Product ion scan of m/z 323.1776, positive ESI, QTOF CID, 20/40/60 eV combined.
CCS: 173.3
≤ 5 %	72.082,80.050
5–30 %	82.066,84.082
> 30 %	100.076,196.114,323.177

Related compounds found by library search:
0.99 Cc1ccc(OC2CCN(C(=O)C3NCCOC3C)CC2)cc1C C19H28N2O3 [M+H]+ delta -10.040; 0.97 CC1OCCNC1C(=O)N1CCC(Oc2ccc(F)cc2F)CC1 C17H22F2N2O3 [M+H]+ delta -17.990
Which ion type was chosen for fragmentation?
[M+H]+
Based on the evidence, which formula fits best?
C17H23FN2O3
Proposed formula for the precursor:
C17H24FN2O3+
Are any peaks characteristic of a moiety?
84.082 = tetrahydropyridinium (piperidine type)
Predicted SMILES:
CC1OCCNC1C(=O)N1CCC(Oc2ccc(F)cc2)CC1
